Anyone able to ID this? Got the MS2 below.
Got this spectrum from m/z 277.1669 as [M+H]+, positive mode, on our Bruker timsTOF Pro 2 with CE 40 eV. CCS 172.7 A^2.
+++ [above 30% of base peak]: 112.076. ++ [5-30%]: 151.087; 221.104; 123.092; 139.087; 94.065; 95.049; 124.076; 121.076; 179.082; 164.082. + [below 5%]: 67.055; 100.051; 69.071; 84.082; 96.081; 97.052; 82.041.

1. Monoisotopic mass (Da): 276.1586
2. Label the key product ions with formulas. 221.104 C10H13N4O2+, 151.087 C8H11N2O+, 123.092 C7H11N2+
3. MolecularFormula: C14H20N4O2
4. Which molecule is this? 3-[(3-tert-butyl-1,2,4-oxadiazol-5-yl)methyl]-6-(propan-2-yl)-3,4-dihydropyrimidin-4-one
5. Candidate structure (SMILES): CC(C)c1cc(=O)n(Cc2nc(C(C)(C)C)no2)cn1
